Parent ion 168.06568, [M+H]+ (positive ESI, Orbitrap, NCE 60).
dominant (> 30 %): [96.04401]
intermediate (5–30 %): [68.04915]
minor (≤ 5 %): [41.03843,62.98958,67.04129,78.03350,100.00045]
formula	C8H9NO3
smiles	CC(Oc1cccnc1)C(=O)O
